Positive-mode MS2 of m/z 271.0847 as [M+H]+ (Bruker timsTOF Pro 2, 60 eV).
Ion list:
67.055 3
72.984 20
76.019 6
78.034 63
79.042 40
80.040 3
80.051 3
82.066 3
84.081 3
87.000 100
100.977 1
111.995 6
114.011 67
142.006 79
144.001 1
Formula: C12H15ClN2O3
Smiles: O=C(c1cc(Cl)cn1C)N1CCC(C(=O)O)CC1
